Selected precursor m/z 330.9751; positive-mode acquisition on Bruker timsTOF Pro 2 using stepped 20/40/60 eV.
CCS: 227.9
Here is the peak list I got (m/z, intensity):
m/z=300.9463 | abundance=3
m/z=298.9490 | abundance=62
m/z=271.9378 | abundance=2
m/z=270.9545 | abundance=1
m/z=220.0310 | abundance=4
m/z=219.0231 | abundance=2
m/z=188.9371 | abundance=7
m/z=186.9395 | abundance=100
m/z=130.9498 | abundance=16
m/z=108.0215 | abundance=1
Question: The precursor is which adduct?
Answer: [M+H]+
Question: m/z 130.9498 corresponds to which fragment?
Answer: C4H4Br+
Question: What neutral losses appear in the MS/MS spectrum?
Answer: CH4O (methanol) to 298.9490
Question: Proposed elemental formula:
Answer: C11H11BrN2O3S
Question: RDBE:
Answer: 7
Question: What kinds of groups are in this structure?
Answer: amide; methoxy; furan; thiazole; aryl bromide
Question: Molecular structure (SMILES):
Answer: COCc1csc(NC(=O)c2oc(Br)cc2C)n1
